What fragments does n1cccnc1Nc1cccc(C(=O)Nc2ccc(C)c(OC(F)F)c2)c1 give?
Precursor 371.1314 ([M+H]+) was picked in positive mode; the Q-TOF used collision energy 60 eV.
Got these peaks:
SHORT [0-5%]	116.050,130.029,198.067,233.072,172.086,79.029,180.081,77.039,104.049,205.076,217.068,117.045
MEDIUM [5-30%]	143.061,92.049,102.034,144.059,169.064
TALL [30-100%]	170.072
CCS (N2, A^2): 182.8
